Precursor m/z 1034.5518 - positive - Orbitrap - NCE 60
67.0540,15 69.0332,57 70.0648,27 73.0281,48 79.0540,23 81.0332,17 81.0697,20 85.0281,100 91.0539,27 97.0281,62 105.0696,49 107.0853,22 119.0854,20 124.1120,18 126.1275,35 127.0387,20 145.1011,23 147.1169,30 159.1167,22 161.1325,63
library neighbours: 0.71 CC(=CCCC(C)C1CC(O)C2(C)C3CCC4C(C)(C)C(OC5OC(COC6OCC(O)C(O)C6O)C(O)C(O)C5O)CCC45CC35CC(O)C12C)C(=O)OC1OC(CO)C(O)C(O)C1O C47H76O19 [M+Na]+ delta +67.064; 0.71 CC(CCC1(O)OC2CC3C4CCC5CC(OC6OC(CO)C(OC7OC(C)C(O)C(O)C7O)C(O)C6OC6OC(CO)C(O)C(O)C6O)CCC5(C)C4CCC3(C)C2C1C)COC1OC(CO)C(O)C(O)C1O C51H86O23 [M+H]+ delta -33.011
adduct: [M+H]+
formula: C50H83NO21
fragments: 126.1275 C8H16N+; 105.0696 C8H9+; 97.0281 C5H5O2+; 85.0281 C4H5O2+; 79.0540 C6H7+; 73.0281 C3H5O2+; 70.0648 C4H8N+; 69.0332 C4H5O+
groups: alcohol; secondary amine; glycoside; piperidine; steroid-type tetracycle
smiles: CC1CCC2(NC1)OC1CC3C4CCC5CC(OC6OC(CO)C(OC7OC(CO)C(O)C(OC8OCC(O)C(O)C8O)C7OC7OC(CO)C(O)C(O)C7O)C(O)C6O)CCC5(C)C4CCC3(C)C1C2C
name: Tomatine
reported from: Solanum lycopersicum, Solanum dulcamara, Solanum polyadenium, Solanum demissum and 16 more
